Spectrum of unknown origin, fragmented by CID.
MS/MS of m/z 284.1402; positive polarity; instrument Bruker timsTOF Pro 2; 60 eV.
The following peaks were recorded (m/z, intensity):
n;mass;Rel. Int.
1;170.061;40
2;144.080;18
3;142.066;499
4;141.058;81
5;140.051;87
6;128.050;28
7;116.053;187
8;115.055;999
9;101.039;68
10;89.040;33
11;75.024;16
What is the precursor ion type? [M+H]+. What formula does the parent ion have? C16H18N3O2+. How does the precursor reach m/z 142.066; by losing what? C6H10N2O2. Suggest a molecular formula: C16H17N3O2. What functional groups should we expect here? amide, benzene ring, pyridine. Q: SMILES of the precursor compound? c1c(C(=O)N2CC(NC(C)=O)C2)c(C)nc2ccccc12. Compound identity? N-[1-(2-methylquinoline-3-carbonyl)azetidin-3-yl]acetamide.
